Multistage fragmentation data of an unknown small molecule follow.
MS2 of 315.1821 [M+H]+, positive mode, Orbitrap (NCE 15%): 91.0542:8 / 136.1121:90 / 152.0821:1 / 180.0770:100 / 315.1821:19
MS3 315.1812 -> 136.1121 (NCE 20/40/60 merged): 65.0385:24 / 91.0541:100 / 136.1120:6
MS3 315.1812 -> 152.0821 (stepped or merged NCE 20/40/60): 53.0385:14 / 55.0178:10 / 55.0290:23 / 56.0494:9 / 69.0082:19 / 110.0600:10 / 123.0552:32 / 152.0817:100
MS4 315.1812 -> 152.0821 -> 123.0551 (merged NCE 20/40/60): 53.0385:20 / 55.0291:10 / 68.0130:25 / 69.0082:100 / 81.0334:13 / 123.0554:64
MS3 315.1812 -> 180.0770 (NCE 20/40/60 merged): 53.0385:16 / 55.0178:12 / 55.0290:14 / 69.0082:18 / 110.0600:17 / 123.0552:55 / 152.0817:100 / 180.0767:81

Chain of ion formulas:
C17H23N4O2+ -(C8H9N3O2)-> C9H14N+
C17H23N4O2+ -(C10H13NO)-> C7H10N3O+ -(CH3N)-> C6H7N2O+
C17H23N4O2+ -(C9H13N)-> C8H10N3O2+
FORMULA	C17H22N4O2
SMILES	CCc1cc(=O)n(CC(=O)N(CC)Cc2ccccc2)c(N)n1
